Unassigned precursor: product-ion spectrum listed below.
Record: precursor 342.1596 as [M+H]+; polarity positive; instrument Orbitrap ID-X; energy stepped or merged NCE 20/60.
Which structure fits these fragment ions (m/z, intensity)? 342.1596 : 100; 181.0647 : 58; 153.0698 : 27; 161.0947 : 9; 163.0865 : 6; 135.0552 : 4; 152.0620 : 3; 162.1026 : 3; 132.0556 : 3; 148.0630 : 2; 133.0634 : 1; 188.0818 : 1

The [M+H]+ assignment implies a neutral mass of 342.1596 - 1.0073 = 341.1523 Da.
Formula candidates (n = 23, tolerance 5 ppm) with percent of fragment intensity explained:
C12H17F2N9O -0.3 ppm, 100%
C22H19N3O -1.4 ppm, 100%
C14H21ClFN7 -2.3 ppm, 72%
C9H18F3N9O2 -3.6 ppm, 84%
C19H20FN3O2 -4.8 ppm, 100%
Result: C22H19N3O (-1.4 ppm, RDBE 15). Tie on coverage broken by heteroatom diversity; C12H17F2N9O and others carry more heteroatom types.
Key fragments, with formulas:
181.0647 C13H9O+, loss of C9H11N3
161.0947 C9H11N3+, loss of C13H9O
153.0698 C12H9+, loss of C10H11N3O
152.0620 C12H8+, loss of C10H12N3O
The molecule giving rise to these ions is CCn1cnc2cc(NC(=O)c3ccccc3-c3ccccc3)ccc21 (C22H19N3O).
